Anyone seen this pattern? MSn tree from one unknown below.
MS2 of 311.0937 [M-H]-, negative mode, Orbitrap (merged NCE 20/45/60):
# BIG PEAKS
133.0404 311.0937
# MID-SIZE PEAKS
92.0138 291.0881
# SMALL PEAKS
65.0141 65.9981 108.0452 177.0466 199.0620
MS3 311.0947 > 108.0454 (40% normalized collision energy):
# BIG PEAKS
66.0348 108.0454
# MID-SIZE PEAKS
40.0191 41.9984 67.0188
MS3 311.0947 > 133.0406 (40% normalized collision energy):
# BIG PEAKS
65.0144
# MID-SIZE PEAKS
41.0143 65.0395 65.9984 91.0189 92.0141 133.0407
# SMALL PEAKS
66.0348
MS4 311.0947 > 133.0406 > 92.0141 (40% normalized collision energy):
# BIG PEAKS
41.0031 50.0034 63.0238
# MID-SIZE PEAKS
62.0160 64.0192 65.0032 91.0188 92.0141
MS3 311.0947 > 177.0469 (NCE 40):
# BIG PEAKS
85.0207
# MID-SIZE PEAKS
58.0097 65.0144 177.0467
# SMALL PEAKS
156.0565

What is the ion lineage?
C16H12FN4O2- -(C10H6FN3O)-> C6H6NO-
Which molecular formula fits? C16H13FN4O2. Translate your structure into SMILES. Oc1cccc(Nc2ncc(F)c(Nc3cccc(O)c3)n2)c1.
